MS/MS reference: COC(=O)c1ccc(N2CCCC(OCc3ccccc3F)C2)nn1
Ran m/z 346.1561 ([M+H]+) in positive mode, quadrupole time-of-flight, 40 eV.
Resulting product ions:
BIG PEAKS:
109.045
MID-SIZE PEAKS:
147.061 166.062 175.056 192.078 203.051 220.109 286.125 314.130
SMALL PEAKS:
83.030 84.081 127.055 132.056 146.053 206.094 236.103 275.132
Collision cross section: 175.6
